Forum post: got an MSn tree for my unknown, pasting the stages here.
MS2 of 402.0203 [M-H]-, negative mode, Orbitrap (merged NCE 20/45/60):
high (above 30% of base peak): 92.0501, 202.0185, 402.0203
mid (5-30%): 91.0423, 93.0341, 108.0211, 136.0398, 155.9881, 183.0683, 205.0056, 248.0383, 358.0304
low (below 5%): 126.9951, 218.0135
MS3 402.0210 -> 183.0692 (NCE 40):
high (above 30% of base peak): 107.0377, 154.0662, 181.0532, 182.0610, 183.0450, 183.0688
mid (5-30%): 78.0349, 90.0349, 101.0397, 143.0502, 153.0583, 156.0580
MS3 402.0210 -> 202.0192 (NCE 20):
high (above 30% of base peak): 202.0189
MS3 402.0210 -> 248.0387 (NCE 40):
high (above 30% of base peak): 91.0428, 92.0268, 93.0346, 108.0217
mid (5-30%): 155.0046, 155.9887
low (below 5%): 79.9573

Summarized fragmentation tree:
C19H13ClNO5S- -(C7H6NO4S)-> C12H7ClO-
C19H13ClNO5S- -(C7H3ClO2)-> C12H10NO3S-
{"formula": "C19H14ClNO5S", "smiles": "O=C(O)c1cccc(NS(=O)(=O)c2ccc(Oc3ccccc3Cl)cc2)c1"}
